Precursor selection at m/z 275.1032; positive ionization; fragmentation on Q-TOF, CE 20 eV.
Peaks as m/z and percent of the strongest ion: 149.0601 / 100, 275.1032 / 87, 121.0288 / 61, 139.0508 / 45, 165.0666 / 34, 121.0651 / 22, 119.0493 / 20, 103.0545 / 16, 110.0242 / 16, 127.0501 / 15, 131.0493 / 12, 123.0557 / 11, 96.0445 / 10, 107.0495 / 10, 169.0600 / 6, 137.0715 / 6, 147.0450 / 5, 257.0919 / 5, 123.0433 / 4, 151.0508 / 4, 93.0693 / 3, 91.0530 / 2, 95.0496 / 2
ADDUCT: [M+H]+
FORMULA: C14H14N2O4
GROUPS: amide, benzene ring
SMILES: Cc1cc(C(=O)NCC2COc3ccccc3O2)no1
